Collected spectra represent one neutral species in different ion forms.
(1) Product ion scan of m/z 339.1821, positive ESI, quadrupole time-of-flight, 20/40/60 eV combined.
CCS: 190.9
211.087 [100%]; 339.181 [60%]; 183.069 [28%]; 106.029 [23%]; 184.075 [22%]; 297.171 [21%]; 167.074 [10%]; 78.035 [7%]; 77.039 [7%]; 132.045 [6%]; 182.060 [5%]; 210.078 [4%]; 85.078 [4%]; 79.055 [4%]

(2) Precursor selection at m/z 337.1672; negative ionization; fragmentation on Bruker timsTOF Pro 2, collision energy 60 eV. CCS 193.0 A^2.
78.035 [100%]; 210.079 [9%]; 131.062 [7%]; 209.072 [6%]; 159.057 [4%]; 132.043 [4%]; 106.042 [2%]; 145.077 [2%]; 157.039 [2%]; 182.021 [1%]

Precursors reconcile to 338.1748 from 339.1821 as [M+H]+, 338.1745 from 337.1672 as [M-H]-.
{"formula": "C19H22N4O2", "fragments": "from the [M+H]+ precursor, 297.171 C17H21N4O+, 211.087 C13H11N2O+, 184.075 C12H10NO+, 106.029 C6H4NO+, 78.035 C5H4N+", "smiles": "CC(=O)N1CCN(Cc2cccc(NC(=O)c3ccncc3)c2)CC1", "name": "N-{3-[(4-acetylpiperazin-1-yl)methyl]phenyl}pyridine-4-carboxamide"}
